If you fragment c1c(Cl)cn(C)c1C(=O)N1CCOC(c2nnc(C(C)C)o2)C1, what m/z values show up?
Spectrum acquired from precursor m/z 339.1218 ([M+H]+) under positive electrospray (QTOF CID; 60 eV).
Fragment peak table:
>30%: 78.0339 86.9998 114.0108 142.0061 | 5-30%: 72.9841 100.9790 | <5%: 84.0444 111.0558 111.9951
